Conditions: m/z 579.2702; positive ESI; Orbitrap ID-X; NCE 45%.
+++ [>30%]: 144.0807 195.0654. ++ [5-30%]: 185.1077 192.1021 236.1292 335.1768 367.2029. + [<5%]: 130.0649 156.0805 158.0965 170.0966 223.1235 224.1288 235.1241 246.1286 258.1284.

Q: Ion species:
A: [M+H]+
Q: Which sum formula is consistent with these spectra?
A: C32H38N2O8
Q: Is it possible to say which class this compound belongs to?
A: Alkaloids and derivatives > Yohimbine alkaloids
Q: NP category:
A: Alkaloids > Tryptophan alkaloids
Q: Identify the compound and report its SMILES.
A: C1C2CC(OC(=O)c3cc(OC)c(OC)c(OC)c3)C(OC)C(C(=O)OC)C2CC2c3[nH]c4ccccc4c3CCN12
Q: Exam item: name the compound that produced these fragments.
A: Deserpidine
